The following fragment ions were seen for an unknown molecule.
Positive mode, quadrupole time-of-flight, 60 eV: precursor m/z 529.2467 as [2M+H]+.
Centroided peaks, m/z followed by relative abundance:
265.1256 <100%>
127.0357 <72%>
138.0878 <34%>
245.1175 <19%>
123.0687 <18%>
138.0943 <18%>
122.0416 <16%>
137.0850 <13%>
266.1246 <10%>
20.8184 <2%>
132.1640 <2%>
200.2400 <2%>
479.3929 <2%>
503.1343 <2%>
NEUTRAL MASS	264.1187
PRECURSOR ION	C26H29F4N8+
FRAGMENTS	265.1256 C13H15F2N4+; 245.1175 C13H14FN4+; 127.0357 C7H5F2+; 122.0416 C7H5FN+
FORMULA	C13H14F2N4
RDBE	8
GROUPS	benzene ring, aryl fluoride
SMILES	Cn1c(NCc2ccc(F)c(F)c2)nnc1C1CC1
